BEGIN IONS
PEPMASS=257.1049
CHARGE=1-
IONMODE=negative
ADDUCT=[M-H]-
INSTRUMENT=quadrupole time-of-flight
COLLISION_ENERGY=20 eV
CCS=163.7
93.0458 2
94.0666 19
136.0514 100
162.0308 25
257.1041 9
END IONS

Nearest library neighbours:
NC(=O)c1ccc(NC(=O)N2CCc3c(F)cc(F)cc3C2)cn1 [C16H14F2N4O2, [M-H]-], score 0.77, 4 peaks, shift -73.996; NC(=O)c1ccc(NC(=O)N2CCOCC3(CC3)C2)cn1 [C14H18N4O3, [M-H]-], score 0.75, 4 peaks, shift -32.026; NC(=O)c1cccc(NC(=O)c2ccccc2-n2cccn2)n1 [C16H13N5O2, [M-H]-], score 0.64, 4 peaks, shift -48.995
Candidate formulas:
C13H14N4O2 (+1.9 ppm), C11H19N2O3P (-4.5 ppm), C7H16F2N4O4 (-6.9 ppm), C12H18O6 (+7.1 ppm); 17 CHNOPSFCl formulas within 10 ppm
Proposed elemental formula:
C13H14N4O2
2D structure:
Cc1cc(C(=O)Nc2cccc(C(N)=O)n2)c(C)[nH]1
Assigned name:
6-(2,5-dimethyl-1H-pyrrole-3-amido)pyridine-2-carboxamide
